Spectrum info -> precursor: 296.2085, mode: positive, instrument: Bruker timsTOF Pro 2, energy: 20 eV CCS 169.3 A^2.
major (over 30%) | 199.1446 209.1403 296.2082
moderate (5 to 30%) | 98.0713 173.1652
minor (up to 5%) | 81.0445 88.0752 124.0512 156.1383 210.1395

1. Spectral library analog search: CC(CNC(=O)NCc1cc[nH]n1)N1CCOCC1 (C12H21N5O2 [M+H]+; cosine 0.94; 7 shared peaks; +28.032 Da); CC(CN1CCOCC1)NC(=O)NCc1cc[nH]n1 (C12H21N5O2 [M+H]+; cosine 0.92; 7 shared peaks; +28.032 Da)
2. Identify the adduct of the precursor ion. [M+H]+
3. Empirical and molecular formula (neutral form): C14H25N5O2
4. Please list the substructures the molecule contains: tertiary amine, urea, morpholine, pyrazole
5. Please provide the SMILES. CC(C)C(CNC(=O)NCc1cc[nH]n1)N1CCOCC1
